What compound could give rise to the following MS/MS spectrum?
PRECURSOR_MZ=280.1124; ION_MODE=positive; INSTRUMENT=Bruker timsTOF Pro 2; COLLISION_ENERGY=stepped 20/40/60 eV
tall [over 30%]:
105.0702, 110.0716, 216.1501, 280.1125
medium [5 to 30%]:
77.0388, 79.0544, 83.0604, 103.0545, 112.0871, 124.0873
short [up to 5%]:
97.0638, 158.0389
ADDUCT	[M+H]+
FORMULA	C13H17N3O2S
SMILES	Cc1cc(NS(=O)(=O)CCc2ccccc2)n(C)n1
